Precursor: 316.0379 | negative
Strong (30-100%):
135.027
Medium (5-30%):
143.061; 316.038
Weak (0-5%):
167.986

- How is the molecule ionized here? [M-H]-
- Possible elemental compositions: C12H10F3N3O2S (+1.9 ppm), C10H17Cl2NO6 (+5.9 ppm), C13H11F3NO3P (+7.3 ppm); 73 CHNOPSFCl formulas within 10 ppm
- Give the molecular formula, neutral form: C12H10F3N3O2S
- Predicted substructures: carboxylic acid; benzene ring; trifluoromethyl
- Proposed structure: c1cccc(CC(Nc2nc(C(F)(F)F)ns2)C(=O)O)c1
- Which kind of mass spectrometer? Bruker timsTOF Pro 2
- Collision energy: 20 eV
- Collision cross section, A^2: 162.8
